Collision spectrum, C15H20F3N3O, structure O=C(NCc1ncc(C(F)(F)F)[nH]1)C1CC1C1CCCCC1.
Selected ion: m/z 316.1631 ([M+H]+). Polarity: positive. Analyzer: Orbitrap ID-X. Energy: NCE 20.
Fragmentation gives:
#mz,intensity,assignment
67.0540,26,C5H7+
81.0696,3,C6H9+
85.0646,4,
91.0540,42,C7H7+
105.0333,4,C7H5O+
107.0853,4,C8H11+
123.1165,3,C9H15+
133.1011,100,C10H13+
149.0322,4,C5H4F3N2+
151.1117,30,C10H15O+
166.0589,12,C5H7F3N3+
316.1633,25,C15H21F3N3O+
